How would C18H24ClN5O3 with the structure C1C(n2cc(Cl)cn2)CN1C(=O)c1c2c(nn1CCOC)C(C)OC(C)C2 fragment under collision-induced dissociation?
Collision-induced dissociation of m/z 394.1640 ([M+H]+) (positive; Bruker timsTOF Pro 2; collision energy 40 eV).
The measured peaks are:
92.0495 3
106.0660 5
133.0766 28
134.0604 3
135.0559 8
135.0921 3
138.0922 9
141.0217 4
161.0720 32
163.0870 8
165.1031 10
177.1029 3
179.0826 15
193.0980 46
205.0979 5
209.1292 6
216.1136 10
237.1240 100
260.1399 6
362.1380 6
Ion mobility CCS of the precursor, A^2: 195.9
